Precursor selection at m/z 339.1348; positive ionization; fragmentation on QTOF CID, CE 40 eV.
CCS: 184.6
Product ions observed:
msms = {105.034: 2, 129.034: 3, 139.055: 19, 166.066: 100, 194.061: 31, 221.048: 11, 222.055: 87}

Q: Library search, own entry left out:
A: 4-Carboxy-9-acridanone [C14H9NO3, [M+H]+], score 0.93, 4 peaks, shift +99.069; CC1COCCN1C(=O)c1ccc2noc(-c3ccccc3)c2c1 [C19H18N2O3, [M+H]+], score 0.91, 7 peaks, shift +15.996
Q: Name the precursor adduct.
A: [M+H]+
Q: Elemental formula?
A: C19H18N2O4
Q: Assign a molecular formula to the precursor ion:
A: C19H19N2O4+
Q: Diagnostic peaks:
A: 105.034 = benzoyl
Q: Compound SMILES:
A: O=C(NCC1COCCO1)c1ccc2noc(-c3ccccc3)c2c1
Q: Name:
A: N-[(1,4-dioxan-2-yl)methyl]-3-phenyl-2,1-benzoxazole-5-carboxamide
